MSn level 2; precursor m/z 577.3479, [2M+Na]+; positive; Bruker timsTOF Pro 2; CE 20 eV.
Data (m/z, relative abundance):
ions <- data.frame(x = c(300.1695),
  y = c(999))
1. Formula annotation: C15H23N3O2
2. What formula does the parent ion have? C30H46N6NaO4+
